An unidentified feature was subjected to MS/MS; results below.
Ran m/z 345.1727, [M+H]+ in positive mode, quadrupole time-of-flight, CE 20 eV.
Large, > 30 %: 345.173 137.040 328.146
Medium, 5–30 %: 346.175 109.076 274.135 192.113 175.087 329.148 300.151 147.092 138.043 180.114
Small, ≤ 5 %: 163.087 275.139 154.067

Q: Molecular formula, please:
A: C18H21FN4O2
Q: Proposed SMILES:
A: Cc1cccc(C(=O)N2CC(C(N)=O)C(c3cnn(C)c3C)C2)c1F
